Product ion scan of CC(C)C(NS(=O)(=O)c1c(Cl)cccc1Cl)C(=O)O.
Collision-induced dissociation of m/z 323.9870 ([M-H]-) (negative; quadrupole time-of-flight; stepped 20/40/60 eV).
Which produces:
260.015;100 <C10H11ClNO3S->|144.962;31 <C6H3Cl2->|223.934;22 <C6H4Cl2NO2S->|323.986;16 <C11H12Cl2NO4S->|77.965;15 <NO2S->|125.988;9|288.010;8 <C11H11ClNO4S->|208.924;6 <C6H3Cl2O2S->|189.950;6|173.955;4|180.058;4|244.020;3 <C10H11ClNO2S->
Collision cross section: 160.7
